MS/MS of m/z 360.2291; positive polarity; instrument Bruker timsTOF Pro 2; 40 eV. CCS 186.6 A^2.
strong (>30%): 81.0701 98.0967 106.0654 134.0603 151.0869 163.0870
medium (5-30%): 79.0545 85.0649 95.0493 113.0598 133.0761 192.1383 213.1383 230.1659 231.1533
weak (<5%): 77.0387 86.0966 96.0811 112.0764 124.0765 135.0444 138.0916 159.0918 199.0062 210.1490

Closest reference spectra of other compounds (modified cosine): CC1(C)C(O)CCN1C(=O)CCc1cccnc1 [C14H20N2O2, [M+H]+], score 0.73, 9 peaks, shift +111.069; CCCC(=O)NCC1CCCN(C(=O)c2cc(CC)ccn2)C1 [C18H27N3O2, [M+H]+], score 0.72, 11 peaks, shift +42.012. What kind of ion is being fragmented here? [M+H]+. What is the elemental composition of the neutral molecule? C20H29N3O3. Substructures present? amide; alcohol; pyridine; pyrrolidine. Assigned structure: CCc1cccc(C(=O)N2CCC(NC(=O)C3CC3C(C)O)C2(C)C)n1.
